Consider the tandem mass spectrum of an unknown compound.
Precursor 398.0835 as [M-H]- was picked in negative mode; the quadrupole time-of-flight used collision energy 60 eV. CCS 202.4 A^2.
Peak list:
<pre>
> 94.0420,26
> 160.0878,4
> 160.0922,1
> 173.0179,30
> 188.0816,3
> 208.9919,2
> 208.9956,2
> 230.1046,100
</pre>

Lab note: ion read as [M-H]-, so M = 398.0835 + 1.0073 = 399.0908 Da.
formula_candidates=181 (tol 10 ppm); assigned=C19H18ClN5OS; error=-3.2 ppm; rdbe=13
Candidate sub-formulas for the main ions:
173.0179 C9H5N2S-, loss of C10H12ClN3O
160.0878 C9H10N3-, loss of C10H7ClN2OS
On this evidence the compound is N-[4-(2-chlorophenyl)-1,3-thiazol-2-yl]-1-(pyrazin-2-yl)piperidine-4-carboxamide (C19H18ClN5OS), SMILES c1(-c2csc(NC(=O)C3CCN(c4cnccn4)CC3)n2)ccccc1Cl.
